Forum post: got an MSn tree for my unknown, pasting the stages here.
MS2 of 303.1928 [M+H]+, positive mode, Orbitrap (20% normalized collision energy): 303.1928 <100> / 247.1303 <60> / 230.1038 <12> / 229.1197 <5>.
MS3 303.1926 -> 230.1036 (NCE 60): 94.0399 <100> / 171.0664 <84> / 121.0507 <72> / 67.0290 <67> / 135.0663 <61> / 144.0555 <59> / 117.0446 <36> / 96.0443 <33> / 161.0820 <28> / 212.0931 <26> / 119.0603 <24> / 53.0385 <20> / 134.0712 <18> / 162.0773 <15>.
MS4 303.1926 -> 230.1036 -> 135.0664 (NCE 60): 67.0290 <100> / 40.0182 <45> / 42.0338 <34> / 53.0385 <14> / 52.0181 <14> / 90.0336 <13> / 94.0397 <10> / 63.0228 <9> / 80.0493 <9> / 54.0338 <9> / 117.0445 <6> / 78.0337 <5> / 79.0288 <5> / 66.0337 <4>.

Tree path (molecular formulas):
C15H23N6O+ -(C4H11N)-> C11H12N5O+ -(C5H5NO)-> C6H7N4+
formula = C15H22N6O
smiles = Cc1nnc2c(N3CCC(C(=O)NC(C)(C)C)C3)nccn12
